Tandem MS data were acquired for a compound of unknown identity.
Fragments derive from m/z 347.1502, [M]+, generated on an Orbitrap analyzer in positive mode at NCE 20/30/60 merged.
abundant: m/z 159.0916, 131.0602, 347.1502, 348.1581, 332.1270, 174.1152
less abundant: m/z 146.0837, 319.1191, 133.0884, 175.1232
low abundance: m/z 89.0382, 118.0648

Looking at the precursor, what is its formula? C17H22ClN5O+. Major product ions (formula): 332.1270 C16H19ClN5O+, 159.0916 C10H11N2+, 131.0602 C8H7N2+. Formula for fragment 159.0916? C10H11N2+. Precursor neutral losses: CH3 (a methyl radical) to 332.1270. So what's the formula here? C17H22ClN5O. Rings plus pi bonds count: 9. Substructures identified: amide; aniline nitrogen; benzene ring; pyrazole; aryl chloride. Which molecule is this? 4-chloro-N'-[4-(diethylamino)benzylidene]-1,3-dimethyl-1H-pyrazole-5-carbohydrazide. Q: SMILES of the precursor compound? CCN(CC)c1ccc(C=NNC(=O)c2c(Cl)c(C)nn2C)cc1.
